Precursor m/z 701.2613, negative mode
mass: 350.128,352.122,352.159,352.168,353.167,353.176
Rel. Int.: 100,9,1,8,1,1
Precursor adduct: [2M-H]-
Identify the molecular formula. C17H22ClN3O3
Precursor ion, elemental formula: C34H43Cl2N6O6-
Rings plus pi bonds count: 8
Instrument: Bruker timsTOF Pro 2
CE: 20 eV
Collision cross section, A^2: 252.0
